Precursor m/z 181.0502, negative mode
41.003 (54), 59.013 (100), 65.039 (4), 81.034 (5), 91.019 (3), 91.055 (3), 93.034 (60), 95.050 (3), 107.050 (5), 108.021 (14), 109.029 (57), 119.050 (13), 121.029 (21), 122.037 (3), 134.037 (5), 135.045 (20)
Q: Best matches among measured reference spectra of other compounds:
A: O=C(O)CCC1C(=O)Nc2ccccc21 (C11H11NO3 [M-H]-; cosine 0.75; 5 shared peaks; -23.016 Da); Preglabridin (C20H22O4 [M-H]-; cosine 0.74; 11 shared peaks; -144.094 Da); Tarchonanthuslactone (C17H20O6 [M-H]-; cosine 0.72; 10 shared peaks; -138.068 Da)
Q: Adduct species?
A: [M-H]-
Q: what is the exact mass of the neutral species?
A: 182.0579
Q: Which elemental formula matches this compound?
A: C9H10O4
Q: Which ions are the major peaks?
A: 121.029 C7H5O2-, 109.029 C6H5O2-, 93.034 C6H5O-, 59.013 C2H3O2-, 41.003 C2HO-
Q: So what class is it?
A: Phenylpropanoids and polyketides > Phenylpropanoic acids
Q: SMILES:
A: O=C(O)CCc1ccc(O)c(O)c1
Q: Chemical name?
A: Dihydrocaffeic acid
Q: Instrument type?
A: Orbitrap ID-X
Q: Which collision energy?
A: NCE 60
